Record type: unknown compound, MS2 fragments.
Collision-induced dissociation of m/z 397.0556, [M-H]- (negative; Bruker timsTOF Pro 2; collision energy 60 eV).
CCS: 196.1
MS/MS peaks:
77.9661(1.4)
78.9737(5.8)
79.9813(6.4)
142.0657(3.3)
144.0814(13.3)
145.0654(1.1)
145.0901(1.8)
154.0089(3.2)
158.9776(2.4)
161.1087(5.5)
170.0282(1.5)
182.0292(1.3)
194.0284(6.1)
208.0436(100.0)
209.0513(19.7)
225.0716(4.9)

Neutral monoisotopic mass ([M-H]-): 397.0556 + 1.0073 = 398.0629 Da
241 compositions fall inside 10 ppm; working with C18H20Cl2N2O2S (+1.6 ppm; RDBE 9).
Subformula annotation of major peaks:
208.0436 C10H10NO2S-, loss of C8H9Cl2N
194.0284 C9H8NO2S-, loss of C9H11Cl2N
144.0814 C10H10N-, loss of C8H9Cl2NO2S
142.0657 C10H8N-, loss of C8H11Cl2NO2S
79.9813 H2NO2S-, loss of C18H17Cl2N
78.9737 HNO2S-, loss of C18H18Cl2N
Pieces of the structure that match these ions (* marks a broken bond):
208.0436 *C1CCCc2ccc(S(N)(=O)=O)cc21
194.0284 *CCCc1ccc(S(N)(=O)=O)cc1*
144.0814 *NC1CCCc2ccc(*)cc21
142.0657 *NC1CCCc2ccc(*)cc21
Structure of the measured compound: 8-{[2-(3,5-dichlorophenyl)ethyl]amino}-5,6,7,8-tetrahydronaphthalene-2-sulfonamide, C18H20Cl2N2O2S, NS(=O)(=O)c1ccc2c(c1)C(NCCc1cc(Cl)cc(Cl)c1)CCC2.
Heads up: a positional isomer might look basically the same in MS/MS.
